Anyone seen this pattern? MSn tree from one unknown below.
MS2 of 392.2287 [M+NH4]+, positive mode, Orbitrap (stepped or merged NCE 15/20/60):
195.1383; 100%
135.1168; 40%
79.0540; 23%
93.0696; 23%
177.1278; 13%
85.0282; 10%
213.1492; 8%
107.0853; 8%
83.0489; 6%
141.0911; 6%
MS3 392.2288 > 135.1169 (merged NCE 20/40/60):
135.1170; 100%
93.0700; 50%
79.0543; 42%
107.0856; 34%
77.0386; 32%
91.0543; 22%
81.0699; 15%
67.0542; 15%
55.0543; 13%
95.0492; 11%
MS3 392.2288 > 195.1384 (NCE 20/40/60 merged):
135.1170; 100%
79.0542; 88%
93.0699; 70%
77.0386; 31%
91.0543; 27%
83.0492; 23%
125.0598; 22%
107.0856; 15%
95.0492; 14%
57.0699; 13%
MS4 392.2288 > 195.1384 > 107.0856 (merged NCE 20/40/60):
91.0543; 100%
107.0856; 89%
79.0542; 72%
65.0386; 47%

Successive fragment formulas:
C18H34NO8+ -(C8H19NO8)-> C10H15+
C18H34NO8+ -(C6H15NO6)-> C12H19O2+ -(C4H8O2)-> C8H11+
Write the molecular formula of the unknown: C18H30O8. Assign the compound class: Fatty acyl glycosides. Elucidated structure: C(=O)(O)CC1CCC(OC2OC(CO)C(O)C(O)C2O)C1CC=CCC.
